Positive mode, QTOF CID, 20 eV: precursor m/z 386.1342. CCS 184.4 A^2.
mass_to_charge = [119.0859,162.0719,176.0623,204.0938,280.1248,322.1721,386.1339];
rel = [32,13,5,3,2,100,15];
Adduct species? [M+H]+. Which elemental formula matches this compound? C20H20FN3O2S. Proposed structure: c1cccc(F)c1-c1nnc(S(=O)(=O)Cc2cc(C)ccc2C)n1C1CC1.
